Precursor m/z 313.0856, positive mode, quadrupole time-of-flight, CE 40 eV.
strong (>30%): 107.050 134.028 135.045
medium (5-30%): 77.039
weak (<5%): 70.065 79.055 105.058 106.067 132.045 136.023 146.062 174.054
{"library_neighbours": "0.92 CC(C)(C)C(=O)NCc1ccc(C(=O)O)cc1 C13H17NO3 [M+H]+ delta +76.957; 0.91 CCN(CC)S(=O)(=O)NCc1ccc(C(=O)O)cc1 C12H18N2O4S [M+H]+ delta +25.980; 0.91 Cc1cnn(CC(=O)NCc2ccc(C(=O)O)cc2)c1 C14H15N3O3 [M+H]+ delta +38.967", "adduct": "[M+H]+", "neutral_mass": "312.0780", "formula": "C13H16N2O5S", "fragments": "135.045 C8H7O2+, 134.028 C4H8NO2S+, 107.050 C7H7O+, 77.039 C6H5+, 70.065 C4H8N+", "diagnostic_ions": "77.039 = phenyl", "smiles": "O=C(CN1CCCS1(=O)=O)NCc1ccc(C(=O)O)cc1", "name": "4-{[2-(1,1-dioxo-1lambda6,2-thiazolidin-2-yl)acetamido]methyl}benzoic acid"}
